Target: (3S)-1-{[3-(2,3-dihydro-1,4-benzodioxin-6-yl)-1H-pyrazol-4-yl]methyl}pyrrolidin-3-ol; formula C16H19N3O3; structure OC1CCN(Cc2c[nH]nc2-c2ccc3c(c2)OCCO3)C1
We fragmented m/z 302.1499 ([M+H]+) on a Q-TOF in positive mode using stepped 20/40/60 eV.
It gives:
strong (>30%): 215.082 [C12H11N2O2+]
medium (5-30%): 131.061 [C8H7N2+] 159.056 [C9H7N2O+] 188.071
weak (<5%): 104.050 132.045 187.052 [C10H7N2O2+] 198.056 [C12H8NO2+]
